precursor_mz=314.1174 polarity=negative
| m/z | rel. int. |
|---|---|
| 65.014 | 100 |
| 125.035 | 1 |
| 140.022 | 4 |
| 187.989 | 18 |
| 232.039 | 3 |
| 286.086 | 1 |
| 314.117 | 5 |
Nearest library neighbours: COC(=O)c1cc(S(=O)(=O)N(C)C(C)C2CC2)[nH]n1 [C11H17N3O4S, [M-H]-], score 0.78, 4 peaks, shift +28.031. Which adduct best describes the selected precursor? [M-H]-. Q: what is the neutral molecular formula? C13H21N3O4S. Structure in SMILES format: CCN(C1CCCCC1)S(=O)(=O)c1cc(C(=O)OC)n[nH]1. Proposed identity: methyl 5-[cyclohexyl(ethyl)sulfamoyl]-1H-pyrazole-3-carboxylate. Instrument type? Orbitrap ID-X. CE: NCE 45%.
